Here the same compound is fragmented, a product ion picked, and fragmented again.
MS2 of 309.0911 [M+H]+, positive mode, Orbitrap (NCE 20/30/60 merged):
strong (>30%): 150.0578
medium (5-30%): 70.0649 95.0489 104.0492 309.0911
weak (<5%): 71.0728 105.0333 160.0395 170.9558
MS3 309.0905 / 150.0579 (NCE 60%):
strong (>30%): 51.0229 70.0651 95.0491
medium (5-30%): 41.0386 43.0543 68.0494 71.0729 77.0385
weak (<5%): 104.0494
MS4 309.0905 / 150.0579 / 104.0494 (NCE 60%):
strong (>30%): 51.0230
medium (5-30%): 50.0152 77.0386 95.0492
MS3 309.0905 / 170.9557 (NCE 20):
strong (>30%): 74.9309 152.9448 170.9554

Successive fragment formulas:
C14H17N2O4S+, minus C9H5NO2 gives C5H12NO2S+
Empirical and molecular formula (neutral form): C14H16N2O4S. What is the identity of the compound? 2-(1,2-benzoxazol-3-yl)-1-(3-methanesulfonylpyrrolidin-1-yl)ethan-1-one. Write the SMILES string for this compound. CS(=O)(=O)C1CCN(C(=O)Cc2noc3ccccc23)C1.
